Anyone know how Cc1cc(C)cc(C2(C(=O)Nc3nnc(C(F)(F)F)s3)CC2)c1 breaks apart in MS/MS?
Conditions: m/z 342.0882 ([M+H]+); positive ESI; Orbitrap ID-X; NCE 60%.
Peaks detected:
large (>30%) | 105.070 [C8H9+] 117.070 [C9H9+] 130.078 145.102
medium (5-30%) | 91.054 [C7H7+] 107.061 115.055 [C9H7+] 128.063 129.070 [C10H9+] 143.086 [C11H11+] 179.000
small (<5%) | 103.055 [C8H7+] 116.062 134.072 135.027 147.081 [C10H11O+]
